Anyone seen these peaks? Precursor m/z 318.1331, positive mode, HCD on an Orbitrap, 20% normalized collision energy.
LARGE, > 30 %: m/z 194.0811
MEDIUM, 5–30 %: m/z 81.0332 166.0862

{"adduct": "[M+H]+", "neutral_mass": "317.1263", "formula": "C17H19NO5", "fragments": "194.0811 C10H12NO3+; 166.0862 C9H12NO2+; 81.0332 C5H5O+", "rdbe": "9", "smiles": "COc1ccccc1OCc1ccc(C(=O)N2CCOCC2)o1"}
